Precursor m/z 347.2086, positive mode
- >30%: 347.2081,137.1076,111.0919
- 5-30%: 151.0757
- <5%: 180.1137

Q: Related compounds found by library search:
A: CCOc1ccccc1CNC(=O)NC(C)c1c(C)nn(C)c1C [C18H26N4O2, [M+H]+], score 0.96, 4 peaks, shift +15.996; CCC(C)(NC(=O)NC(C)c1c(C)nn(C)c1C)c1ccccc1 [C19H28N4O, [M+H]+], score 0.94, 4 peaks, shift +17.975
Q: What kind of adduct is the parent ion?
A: [M+H]+
Q: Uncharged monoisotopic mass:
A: 346.2005
Q: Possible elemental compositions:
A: C18H26N4O3 (+2.4 ppm), C18H34O2S2 (+3.8 ppm), C11H23FN10O2 (+6.9 ppm); 26 CHNOPSFCl formulas within 10 ppm
Q: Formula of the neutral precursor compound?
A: C18H26N4O3
Q: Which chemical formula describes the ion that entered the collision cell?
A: C18H27N4O3+
Q: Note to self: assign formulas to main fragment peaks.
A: 180.1137 C9H14N3O+; 151.0757 C9H11O2+; 137.1076 C8H13N2+; 111.0919 C6H11N2+
Q: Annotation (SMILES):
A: COc1ccc(CNC(=O)NC(C)c2c(C)nn(C)c2C)c(OC)c1
Q: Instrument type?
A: Bruker timsTOF Pro 2
Q: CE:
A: 20 eV
Q: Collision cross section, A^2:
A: 182.1
